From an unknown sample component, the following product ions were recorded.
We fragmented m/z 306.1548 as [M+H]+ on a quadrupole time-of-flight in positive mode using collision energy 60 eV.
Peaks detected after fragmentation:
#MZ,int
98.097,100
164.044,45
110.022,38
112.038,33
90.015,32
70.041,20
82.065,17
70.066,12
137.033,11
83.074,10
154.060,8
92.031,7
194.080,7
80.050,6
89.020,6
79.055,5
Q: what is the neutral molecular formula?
C12H18F3N5O
Translate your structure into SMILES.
CC1NCCCC1C(=O)NCC(n1cncn1)C(F)(F)F
